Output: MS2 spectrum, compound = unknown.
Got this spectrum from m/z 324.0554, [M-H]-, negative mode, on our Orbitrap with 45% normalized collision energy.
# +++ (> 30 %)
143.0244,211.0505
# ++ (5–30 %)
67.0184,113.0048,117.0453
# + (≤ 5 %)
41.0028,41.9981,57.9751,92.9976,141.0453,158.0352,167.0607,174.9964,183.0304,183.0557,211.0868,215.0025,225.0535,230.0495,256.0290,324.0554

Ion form [M-H]-; neutral M computed as 324.0554 + 1.0073 = 325.0627.
Mass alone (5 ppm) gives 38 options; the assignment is C15H11N5O2S, error -2.1 ppm, RDBE 13.
Fragment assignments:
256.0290 C11H6N5OS-, loss of C4H4O
67.0184 C4H3O-, loss of C11H7N5OS
41.9981 CNO-, loss of C14H10N4OS; cyanate
In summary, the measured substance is c1(-c2ccc(NC(=O)c3ccco3)cc2)nn2c(C)nnc2s1, of composition C15H11N5O2S.
